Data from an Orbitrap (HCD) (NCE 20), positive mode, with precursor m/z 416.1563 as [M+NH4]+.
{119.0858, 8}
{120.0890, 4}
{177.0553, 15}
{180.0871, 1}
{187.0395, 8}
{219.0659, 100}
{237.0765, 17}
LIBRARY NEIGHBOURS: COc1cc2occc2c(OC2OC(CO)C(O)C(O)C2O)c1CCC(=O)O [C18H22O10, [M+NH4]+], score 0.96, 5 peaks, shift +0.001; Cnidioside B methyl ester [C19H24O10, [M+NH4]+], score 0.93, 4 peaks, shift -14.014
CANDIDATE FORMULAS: C18H13F3N8 (+2.4 ppm), C12H24ClN6O5P (-2.4 ppm), C14H21F3N4O4S (-2.7 ppm), C18H22O10 (+3.0 ppm), C17H23N2O7P (-4.6 ppm); 83 CHNOPSFCl formulas within 5 ppm
FORMULA: C18H22O10
FRAGMENTS: 237.0765 C12H13O5+, 219.0659 C12H11O4+, 187.0395 C11H7O3+, 177.0553 C10H9O3+, 119.0858 C9H11+
CLASS: Organic oxygen compounds > Organooxygen compounds > Carbohydrates and carbohydrate conjugates
SMILES: COc1c(OC2OC(CO)C(O)C(O)C2O)c(CCC(=O)O)cc2ccoc12
NAME: Cnidioside B
